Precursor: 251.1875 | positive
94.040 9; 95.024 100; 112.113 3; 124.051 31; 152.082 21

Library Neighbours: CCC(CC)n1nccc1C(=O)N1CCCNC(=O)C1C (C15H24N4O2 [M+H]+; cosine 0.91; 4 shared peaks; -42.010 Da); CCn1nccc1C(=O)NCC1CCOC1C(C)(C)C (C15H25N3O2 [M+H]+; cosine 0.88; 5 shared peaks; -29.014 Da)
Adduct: [M+H]+
Formula: C13H22N4O
Precursor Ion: C13H23N4O+
Groups: amide, tertiary amine, piperidine, pyrazole
Name: N-[3-(3-methylpiperidin-1-yl)propyl]-1H-pyrazole-3-carboxamide
Smiles: CC1CCCN(CCCNC(=O)c2cc[nH]n2)C1
Instrument: Bruker timsTOF Pro 2
Collision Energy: 40 eV
Ccs: 157.0
